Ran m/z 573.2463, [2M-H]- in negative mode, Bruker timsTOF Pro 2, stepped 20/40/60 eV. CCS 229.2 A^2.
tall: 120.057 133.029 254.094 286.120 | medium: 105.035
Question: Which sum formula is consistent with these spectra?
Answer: C15H17N3O3
Question: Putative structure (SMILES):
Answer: COC(C(=O)N1CCc2[nH]ncc2C1)c1ccc(O)cc1
